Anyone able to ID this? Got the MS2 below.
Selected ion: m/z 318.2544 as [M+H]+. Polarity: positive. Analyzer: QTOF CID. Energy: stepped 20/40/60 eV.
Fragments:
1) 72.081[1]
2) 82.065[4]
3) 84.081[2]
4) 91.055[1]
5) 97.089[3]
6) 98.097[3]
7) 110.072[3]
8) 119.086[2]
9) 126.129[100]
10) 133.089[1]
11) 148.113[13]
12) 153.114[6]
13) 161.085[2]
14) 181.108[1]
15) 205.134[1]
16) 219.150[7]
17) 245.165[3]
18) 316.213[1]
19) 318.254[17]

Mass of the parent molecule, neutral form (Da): 317.2467. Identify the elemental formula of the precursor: C19H32N3O+. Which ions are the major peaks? 219.150 C13H19N2O+; 148.113 C10H14N+; 126.129 C8H16N+; 98.097 C6H12N+; 82.065 C5H8N+. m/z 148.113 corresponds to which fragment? C10H14N+. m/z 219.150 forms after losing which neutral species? C6H13N. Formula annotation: C19H31N3O. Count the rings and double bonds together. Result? 6. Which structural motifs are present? amide, tertiary amine, aniline nitrogen, benzene ring, piperidine. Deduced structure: CCN1CCC(CNc2ccc(C(=O)N(CC)CC)cc2)CC1.
